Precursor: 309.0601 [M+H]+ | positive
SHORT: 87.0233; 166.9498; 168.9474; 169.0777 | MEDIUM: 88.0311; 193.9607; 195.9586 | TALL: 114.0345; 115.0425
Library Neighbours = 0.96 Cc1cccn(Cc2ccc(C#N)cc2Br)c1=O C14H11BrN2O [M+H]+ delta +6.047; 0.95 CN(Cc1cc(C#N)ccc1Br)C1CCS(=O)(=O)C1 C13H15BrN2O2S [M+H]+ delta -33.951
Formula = C14H17BrN2O
Rdbe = 7
Smiles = c1(C#N)ccc(CN(C)CC(O)C2CC2)c(Br)c1
Instrument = Bruker timsTOF Pro 2
Collision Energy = 60 eV
Ccs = 163.7
